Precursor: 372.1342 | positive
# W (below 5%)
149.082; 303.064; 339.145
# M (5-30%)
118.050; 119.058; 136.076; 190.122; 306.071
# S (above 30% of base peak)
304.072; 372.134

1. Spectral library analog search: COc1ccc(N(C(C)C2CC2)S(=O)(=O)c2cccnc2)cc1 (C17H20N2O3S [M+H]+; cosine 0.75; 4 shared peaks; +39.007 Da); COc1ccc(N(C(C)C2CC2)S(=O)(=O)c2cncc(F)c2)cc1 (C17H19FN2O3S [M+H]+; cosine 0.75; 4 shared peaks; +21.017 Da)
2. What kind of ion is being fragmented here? [M+Na]+
3. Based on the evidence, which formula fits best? C17H23N3O3S
4. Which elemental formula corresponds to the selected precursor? C17H23N3NaO3S+
5. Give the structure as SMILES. COc1ccc(N(C(C)C2CC2)S(=O)(=O)c2cn(C)c(C)n2)cc1
6. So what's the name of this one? N-(1-cyclopropylethyl)-N-(4-methoxyphenyl)-1,2-dimethyl-1H-imidazole-4-sulfonamide
7. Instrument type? Bruker timsTOF Pro 2
8. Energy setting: stepped 20/40/60 eV
9. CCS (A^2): 185.8
